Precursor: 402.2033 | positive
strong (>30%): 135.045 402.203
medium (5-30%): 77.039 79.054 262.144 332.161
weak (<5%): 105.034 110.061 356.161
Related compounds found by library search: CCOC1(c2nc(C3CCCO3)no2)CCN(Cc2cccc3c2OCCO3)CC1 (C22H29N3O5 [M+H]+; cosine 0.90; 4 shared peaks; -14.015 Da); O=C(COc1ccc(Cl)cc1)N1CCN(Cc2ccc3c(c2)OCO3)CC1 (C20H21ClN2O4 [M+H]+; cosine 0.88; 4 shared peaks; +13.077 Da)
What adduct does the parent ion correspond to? [M+H]+
Proposed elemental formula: C21H27N3O5
Give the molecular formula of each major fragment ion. 356.161 C19H22N3O4+; 332.161 C17H22N3O4+; 262.144 C15H20NO3+; 135.045 C8H7O2+; 105.034 C7H5O+; 79.054 C6H7+; 77.039 C6H5+
Indicative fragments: 77.039 = phenyl
Candidate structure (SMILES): CCOC1(c2nc(C3CCCO3)no2)CCN(Cc2cccc3c2OCO3)CC1
What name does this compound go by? 1-[(1,3-dioxaindan-4-yl)methyl]-4-ethoxy-4-{3-[(2R)-oxolan-2-yl]-1,2,4-oxadiazol-5-yl}piperidine
MS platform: Bruker timsTOF Pro 2
Energy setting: 20/40/60 eV combined
CCS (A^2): 200.9
